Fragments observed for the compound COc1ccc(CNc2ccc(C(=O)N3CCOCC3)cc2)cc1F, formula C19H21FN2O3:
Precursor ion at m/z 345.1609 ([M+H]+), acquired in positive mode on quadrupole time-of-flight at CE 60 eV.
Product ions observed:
strong (>30%): 139.056 [C8H8FO+]
medium (5-30%): 77.039 105.034 [C7H5O+]
weak (<5%): 96.038 [C6H5F+] 109.046 [C7H6F+] 124.033 [C7H5FO+]
